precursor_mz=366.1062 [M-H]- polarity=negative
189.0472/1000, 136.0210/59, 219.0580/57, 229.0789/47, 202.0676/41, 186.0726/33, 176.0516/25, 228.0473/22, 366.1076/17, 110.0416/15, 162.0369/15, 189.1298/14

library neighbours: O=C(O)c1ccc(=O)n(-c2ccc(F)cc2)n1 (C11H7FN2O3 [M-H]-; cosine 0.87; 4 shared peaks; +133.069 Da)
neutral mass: 367.1132
formula: C20H15F2N3O2
fragments: 219.0580 C11H8FN2O2-, 189.0472 C10H6FN2O-
smiles: O=C(NC1CC1c1cccc(F)c1)c1ccc(=O)n(-c2ccc(F)cc2)n1
instrument: Bruker timsTOF Pro 2
collision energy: 20 eV
ccs: 193.0
